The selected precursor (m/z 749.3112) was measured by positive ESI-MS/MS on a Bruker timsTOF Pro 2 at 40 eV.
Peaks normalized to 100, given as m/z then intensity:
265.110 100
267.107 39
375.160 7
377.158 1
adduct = [2M+H]+
formula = C19H23ClN4O2
fragments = 265.110 C14H18ClN2O+
rdbe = 10
groups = amide; tertiary amine; benzene ring; piperazine; aryl chloride
smiles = CC(c1nc(C2CC2)no1)N1CCN(C(=O)Cc2ccccc2Cl)CC1
